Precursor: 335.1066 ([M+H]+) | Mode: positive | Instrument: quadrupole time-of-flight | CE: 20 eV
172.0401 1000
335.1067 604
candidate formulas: C16H18N2O4S (+1.8 ppm), C11H25Cl2N2O3P (+4.0 ppm), C9H21ClFN4O4P (+6.1 ppm); 88 CHNOPSFCl formulas within 10 ppm
formula: C16H18N2O4S
precursor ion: C16H19N2O4S+
fragments: 172.0401 C10H6NO2+
groups: amide; sulfone; benzene ring; pyridine
smiles: CC1CN(C(=O)c2cccc3ccc(O)nc23)CCS(=O)(=O)C1
